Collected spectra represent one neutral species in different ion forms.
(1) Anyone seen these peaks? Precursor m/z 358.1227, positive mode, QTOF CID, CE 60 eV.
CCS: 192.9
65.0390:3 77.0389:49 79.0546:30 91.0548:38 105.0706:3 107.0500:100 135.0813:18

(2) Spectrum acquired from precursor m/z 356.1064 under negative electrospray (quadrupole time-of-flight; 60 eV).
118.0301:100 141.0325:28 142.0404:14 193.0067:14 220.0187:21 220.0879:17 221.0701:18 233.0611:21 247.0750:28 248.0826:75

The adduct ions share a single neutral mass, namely 357.1154 from 358.1227 as [M+H]+, 357.1137 from 356.1064 as [M-H]-.
Q: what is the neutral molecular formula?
C18H19N3O3S
Interpreted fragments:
from the [M-H]- precursor, 248.0826 C15H10N3O-; 220.0879 C14H10N3-; 220.0187 C9H6N3O2S-; 193.0067 C8H5N2O2S-; 118.0301 C7H4NO-
Inferred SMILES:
CCOc1cccc(CNc2ncnc3ccc(S(C)(=O)=O)cc23)c1
